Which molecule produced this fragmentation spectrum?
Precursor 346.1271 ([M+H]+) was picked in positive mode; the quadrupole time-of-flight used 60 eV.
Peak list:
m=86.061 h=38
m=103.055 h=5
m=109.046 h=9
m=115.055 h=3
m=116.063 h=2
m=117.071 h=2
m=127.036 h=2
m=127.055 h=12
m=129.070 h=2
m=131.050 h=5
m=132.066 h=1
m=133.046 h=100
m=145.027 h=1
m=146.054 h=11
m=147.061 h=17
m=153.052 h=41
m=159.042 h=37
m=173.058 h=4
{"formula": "C16H18F3NO4", "smiles": "CC(CC(=O)N1CCOCC1C(=O)O)c1ccccc1C(F)(F)F"}
